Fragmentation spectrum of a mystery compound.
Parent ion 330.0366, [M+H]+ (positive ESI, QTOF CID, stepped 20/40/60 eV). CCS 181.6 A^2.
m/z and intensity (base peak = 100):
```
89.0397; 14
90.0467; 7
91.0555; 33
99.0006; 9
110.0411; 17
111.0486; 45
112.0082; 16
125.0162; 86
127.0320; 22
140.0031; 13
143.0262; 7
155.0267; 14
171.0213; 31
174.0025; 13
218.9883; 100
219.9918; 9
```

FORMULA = C14H13ClFNO3S
SMILES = COc1cc(C)c(Cl)cc1S(=O)(=O)Nc1ccccc1F
